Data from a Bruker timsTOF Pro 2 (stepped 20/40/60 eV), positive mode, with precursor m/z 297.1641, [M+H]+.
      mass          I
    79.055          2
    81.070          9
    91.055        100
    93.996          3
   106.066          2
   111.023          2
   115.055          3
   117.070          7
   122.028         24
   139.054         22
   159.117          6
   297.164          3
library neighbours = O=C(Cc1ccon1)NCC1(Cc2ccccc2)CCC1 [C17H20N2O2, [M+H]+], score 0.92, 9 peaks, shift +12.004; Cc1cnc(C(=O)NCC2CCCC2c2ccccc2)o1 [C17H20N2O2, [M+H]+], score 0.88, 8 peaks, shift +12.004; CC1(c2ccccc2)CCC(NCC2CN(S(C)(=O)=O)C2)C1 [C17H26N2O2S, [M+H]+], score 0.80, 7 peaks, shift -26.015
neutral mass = 296.1558
candidate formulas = C13H29O3PS (-2.3 ppm), C13H18F2N6 (+2.4 ppm), C15H24N2O2S (+3.3 ppm), C17H22F2O2 (-6.6 ppm), C12H20N6O3 (-9.7 ppm); 23 CHNOPSFCl formulas within 10 ppm
formula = C15H24N2O2S
fragments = 159.117 C12H15+, 122.028 C3H8NO2S+, 117.070 C9H9+, 93.996 CH4NO2S+, 91.055 C7H7+, 81.070 C6H9+
groups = sulfonamide, benzene ring
smiles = CCN(C)S(=O)(=O)NCC1(Cc2ccccc2)CCC1
name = {[(1-benzylcyclobutyl)methyl]sulfamoyl}(ethyl)methylamine
